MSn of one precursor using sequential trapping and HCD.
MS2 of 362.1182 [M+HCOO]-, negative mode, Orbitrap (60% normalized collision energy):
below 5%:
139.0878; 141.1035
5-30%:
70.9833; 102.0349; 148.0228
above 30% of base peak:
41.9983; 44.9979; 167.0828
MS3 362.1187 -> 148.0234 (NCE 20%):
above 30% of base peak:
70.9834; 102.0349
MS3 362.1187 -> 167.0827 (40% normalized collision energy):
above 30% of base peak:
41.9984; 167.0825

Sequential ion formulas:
C17H20N3O4S- -(C9H14N2O4)-> C8H6NS-
C17H20N3O4S- -(C9H9NO2S)-> C8H11N2O2-
1. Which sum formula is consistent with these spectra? C16H19N3O2S
2. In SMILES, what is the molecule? NC(=O)C1CCCCC1NC(=O)Cc1nsc2ccccc12
